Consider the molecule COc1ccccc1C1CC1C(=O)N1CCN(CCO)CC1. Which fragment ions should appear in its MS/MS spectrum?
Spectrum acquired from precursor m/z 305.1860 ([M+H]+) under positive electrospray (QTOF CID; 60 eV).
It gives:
m/z 91.055 47; 103.055 12; 104.062 16; 115.055 73; 127.055 23; 131.050 100; 144.057 20; 160.052 66
